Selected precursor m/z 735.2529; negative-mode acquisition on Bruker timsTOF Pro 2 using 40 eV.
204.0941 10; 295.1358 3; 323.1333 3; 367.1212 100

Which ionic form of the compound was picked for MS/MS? [2M-H]-
Which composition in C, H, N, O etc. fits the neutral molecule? C19H17FN4O3
Precursor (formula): C38H33F2N8O6-
Label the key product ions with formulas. 367.1212 C19H16FN4O3-; 204.0941 C11H11FN3-
Any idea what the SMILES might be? O=C(O)c1ccccc1NC(=O)c1nc(C(C)C)n(-c2cccc(F)c2)n1
Name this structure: 2-[1-(3-fluorophenyl)-5-(propan-2-yl)-1H-1,2,4-triazole-3-amido]benzoic acid
